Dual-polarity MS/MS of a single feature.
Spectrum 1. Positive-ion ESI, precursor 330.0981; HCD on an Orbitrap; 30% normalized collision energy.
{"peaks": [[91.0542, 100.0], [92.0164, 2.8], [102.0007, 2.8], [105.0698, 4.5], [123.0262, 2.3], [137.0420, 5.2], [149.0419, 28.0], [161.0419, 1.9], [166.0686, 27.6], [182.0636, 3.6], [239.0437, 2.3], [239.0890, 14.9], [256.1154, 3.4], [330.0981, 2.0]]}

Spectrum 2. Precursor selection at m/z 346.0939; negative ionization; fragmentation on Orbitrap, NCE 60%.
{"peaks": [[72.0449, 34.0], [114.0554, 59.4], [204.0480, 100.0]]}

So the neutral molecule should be 347.1014 from 330.0981 as [M+H-H2O]+, 347.1012 from 346.0939 as [M-H]-.
What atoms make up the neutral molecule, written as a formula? C18H21NO2S2. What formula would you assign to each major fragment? from the [M-H]- precursor, 204.0480 C11H10NOS-; 114.0554 C5H8NO2-; 72.0449 C3H6NO-. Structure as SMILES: O=C(CSCc1ccccc1)NCC1(O)CCCc2sccc21.
